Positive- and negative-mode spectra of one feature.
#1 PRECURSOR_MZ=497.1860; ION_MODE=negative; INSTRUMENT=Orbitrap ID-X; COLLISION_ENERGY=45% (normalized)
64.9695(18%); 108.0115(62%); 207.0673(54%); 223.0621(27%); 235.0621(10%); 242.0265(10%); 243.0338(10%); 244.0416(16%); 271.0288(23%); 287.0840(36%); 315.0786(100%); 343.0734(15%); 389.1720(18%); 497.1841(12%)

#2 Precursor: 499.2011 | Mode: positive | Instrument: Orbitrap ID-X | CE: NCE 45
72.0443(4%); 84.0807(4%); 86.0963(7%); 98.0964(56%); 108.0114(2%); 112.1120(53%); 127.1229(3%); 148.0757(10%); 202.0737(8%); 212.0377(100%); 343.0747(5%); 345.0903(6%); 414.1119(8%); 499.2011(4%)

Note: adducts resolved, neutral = 498.1933 from 497.1860 as [M-H]-; 498.1938 from 499.2011 as [M+H]+.
Formula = C25H30N4O5S
Fragments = from the [M-H]- precursor, 315.0786 C19H11N2O3-, 244.0416 C16H6NO2-
Smiles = c1(C2C(=C(O)c3ccc(S(=O)(=O)N(C)C)cc3)C(=O)C(=O)N2CCN2CCCCC2)cccnc1
